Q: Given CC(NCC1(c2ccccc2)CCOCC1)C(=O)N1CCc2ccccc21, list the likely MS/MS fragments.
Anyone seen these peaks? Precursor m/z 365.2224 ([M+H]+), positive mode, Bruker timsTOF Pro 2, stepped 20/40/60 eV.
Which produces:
-----
91.0546[33] (C7H7+)
128.0623[5] (C10H8+)
129.0701[28] (C10H9+)
131.0857[8] (C10H11+)
157.1015[9] (C12H13+)
173.0972[9] (C12H13O+)
218.1544[100] (C14H20NO+)
365.2228[38] (C23H29N2O2+)
-----
Collision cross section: 194.8
